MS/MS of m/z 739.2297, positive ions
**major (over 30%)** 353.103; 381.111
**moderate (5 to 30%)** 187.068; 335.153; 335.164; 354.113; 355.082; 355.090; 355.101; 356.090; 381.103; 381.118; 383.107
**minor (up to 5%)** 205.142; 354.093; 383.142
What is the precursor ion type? [2M+Na]+. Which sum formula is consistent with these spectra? C18H19ClN4O2. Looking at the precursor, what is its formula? C36H38Cl2N8NaO4+. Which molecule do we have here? 1-[5-(3-chlorophenyl)-2H-1,2,3,4-tetrazol-2-yl]-3-(2,6-dimethylphenoxy)propan-2-ol. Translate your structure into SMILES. Cc1cccc(C)c1OCC(O)Cn1nnc(-c2cccc(Cl)c2)n1. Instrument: Bruker timsTOF Pro 2. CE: 40 eV. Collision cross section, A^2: 258.5.
